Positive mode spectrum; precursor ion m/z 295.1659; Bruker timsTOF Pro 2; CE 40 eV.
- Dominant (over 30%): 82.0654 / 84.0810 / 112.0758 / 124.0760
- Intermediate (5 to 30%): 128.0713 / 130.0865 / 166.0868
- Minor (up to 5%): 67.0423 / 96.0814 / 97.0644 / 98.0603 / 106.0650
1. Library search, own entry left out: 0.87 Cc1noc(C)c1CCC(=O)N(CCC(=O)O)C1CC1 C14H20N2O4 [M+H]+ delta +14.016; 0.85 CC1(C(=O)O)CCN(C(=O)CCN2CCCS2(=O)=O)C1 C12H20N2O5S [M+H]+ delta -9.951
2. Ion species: [M+H]+
3. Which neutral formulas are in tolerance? C15H22N2O4 (+2.3 ppm), C16H18N6 (-2.3 ppm), C13H27FN2S2 (-4.6 ppm), C15H23ClN4 (-8.5 ppm); 21 CHNOPSFCl formulas within 10 ppm
4. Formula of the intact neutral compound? C15H22N2O4
5. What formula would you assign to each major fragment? 124.0760 C7H10NO+, 84.0810 C5H10N+, 82.0654 C5H8N+
6. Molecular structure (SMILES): Cc1noc(C)c1C(C)CC(=O)N1CCCC(C(=O)O)C1
